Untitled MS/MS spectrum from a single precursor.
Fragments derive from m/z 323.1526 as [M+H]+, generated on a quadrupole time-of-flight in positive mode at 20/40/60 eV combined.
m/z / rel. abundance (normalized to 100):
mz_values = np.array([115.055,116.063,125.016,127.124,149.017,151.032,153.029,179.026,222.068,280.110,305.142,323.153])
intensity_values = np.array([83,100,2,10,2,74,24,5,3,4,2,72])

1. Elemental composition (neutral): C17H23ClN2O2
2. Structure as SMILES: CC(O)CN1CCN(C(=O)C2(c3ccc(Cl)cc3)CC2)CC1
